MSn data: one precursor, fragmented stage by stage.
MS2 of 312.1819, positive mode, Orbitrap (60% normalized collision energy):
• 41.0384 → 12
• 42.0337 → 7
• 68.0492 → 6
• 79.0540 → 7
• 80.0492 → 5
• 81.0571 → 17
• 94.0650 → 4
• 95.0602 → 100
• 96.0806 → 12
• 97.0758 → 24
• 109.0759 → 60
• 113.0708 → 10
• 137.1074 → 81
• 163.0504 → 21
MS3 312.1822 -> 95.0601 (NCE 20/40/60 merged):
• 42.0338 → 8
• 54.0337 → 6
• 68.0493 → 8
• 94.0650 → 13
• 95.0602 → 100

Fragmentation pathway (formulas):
C17H22N5O+ -(C12H15N3O)-> C5H7N2+
{"adduct": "[M+H]+", "formula": "C17H21N5O", "smiles": "CCCn1nc(C)cc1CN(C)C(=O)c1cn2ccccc2n1"}
